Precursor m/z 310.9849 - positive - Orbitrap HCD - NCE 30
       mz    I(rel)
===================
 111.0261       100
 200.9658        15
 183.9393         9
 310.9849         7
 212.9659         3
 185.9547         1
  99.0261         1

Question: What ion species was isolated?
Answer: [M+H]+
Question: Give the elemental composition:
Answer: C12H11BrN2OS
Question: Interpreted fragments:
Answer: 200.9658 C6H6BrN2O+; 183.9393 C6H3BrNO+; 111.0261 C6H7S+
Question: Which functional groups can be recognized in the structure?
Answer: amide, pyridine, thiophene, aryl bromide
Question: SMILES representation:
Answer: O=C(NCCc1cccs1)c1cncc(Br)c1
